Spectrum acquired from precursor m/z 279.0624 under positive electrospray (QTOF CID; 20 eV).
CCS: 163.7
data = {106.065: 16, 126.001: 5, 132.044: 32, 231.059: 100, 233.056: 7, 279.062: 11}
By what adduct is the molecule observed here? [M+H]+. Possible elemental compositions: C13H14N2OS2 (+1.3 ppm), C11H15ClO6 (-2.1 ppm), C11H19O2PS2 (-4.6 ppm), C9H15Cl2F3N2 (-4.7 ppm), C13H11FN2O2S (+9.3 ppm); 54 CHNOPSFCl formulas within 10 ppm. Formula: C13H14N2OS2. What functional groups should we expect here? amide; thioether; benzene ring; thiazole. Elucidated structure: c1(CSC)ccccc1NC(=O)c1scnc1C.
